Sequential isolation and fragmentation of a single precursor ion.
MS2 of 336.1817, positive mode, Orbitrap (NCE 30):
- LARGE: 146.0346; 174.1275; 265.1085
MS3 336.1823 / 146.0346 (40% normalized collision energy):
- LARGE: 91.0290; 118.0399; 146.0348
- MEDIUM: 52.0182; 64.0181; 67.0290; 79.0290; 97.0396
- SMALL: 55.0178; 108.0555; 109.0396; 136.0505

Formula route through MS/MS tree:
C19H22N5O+, minus C12H18N2 gives C7H4N3O+
adduct: [M+H]+
formula: C19H21N5O
smiles: O=C(NC(CN1CCCC1)c1ccccc1)c1cnn2ccncc12
